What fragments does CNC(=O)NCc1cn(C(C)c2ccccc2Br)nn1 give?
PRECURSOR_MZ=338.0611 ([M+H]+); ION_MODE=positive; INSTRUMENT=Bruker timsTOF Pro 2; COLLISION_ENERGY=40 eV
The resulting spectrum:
strong (>30%): 182.981 [C8H8Br+] 104.063 [C8H8+]
medium (5-30%): 157.088 156.082 103.055 [C8H7+] 99.067 [C3H7N4+] 82.041 [C3H4N3+]
weak (<5%): 236.008 181.960 130.079 130.065 78.047 [C6H6+] 77.039 [C6H5+]
